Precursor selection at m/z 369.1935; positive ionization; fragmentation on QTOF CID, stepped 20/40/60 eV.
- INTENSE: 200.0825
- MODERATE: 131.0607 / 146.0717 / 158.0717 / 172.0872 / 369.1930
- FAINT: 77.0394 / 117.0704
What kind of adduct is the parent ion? [M+H]+
Label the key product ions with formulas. 200.0825 C11H10N3O+, 172.0872 C10H10N3+, 158.0717 C9H8N3+, 146.0717 C8H8N3+
What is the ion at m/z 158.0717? C9H8N3+
Single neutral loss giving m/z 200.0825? C9H15NO2
What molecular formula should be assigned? C20H24N4O3
Structure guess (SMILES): O=C(O)C1CC2CCCCC2N1C(=O)CCc1nncn1-c1ccccc1
